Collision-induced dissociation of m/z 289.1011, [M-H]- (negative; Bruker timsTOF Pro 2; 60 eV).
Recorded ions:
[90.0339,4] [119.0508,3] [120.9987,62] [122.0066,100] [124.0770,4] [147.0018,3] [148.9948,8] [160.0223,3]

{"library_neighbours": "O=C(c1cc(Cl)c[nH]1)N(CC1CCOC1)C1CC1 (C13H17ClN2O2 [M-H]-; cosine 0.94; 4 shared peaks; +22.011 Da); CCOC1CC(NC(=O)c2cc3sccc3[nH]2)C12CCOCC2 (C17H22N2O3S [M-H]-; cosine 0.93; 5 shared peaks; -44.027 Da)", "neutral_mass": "290.1089", "formula": "C15H18N2O2S", "fragments": "148.9948 C7H3NOS-, 124.0770 C7H10NO-, 122.0066 C6H4NS-, 120.9987 C6H3NS-, 90.0339 C6H4N-", "groups": "amide, morpholine, thiophene", "smiles": "c12ccsc1cc(C(=O)N1CC(C)OC3(CCC3)C1)[nH]2"}
